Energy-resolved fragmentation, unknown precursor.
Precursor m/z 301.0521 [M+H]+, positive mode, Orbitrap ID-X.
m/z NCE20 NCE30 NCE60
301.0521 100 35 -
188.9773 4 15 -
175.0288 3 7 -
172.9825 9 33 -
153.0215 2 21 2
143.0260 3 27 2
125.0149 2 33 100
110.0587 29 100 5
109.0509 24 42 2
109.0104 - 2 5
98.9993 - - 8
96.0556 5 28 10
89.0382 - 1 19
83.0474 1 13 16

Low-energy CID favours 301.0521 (C11H14ClN4O2S+), whereas high-energy CID favours 125.0149 (C7H6Cl+).
Fragmentation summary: 188.9773 C7H6ClO2S+; 172.9825 C7H6ClOS+; 125.0149 C7H6Cl+; 110.0587 C4H6N4+; 109.0509 C4H5N4+; 96.0556 C4H6N3+; 89.0382 C7H5+; 83.0474 C3H5N3+
Candidate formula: C11H13ClN4O2S
2D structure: c1c(Cl)ccc(C)c1S(=O)(=O)NCCc1ncn[nH]1
